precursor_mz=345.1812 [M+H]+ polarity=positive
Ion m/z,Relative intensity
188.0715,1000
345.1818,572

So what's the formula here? C19H24N2O4
Parent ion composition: C19H25N2O4+
Exercise: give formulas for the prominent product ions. 188.0715 C11H10NO2+
Annotated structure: O=C(O)CCC1CCCN(C(=O)c2ccc(N3CCCC3=O)cc2)C1
Name: 3-{1-[4-(2-oxopyrrolidin-1-yl)benzoyl]piperidin-3-yl}propanoic acid
Which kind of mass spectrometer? Bruker timsTOF Pro 2
Collision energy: 20 eV
Collision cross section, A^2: 186.4
